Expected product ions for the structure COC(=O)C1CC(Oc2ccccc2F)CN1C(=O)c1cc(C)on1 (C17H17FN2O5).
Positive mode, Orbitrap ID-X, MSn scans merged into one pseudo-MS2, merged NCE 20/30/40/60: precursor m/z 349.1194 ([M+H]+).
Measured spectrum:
Intense (over 30%): 43.0178 [C2H3O+] 68.0493 [C4H6N+] 110.0234 [C5H4NO2+] 289.0983 [C15H14FN2O3+]
Moderate (5 to 30%): 68.0129 [C3H2NO+] 69.0571 [C4H7N+] 115.0541 [C9H7+] 127.0501 [C5H7N2O2+] 143.0490 [C10H7O+] 163.0553 [C10H8FO+] 180.0818 [C10H11FNO+]
Faint (up to 5%): 135.0603 [C9H8F+] 349.1185 [C17H18FN2O5+]
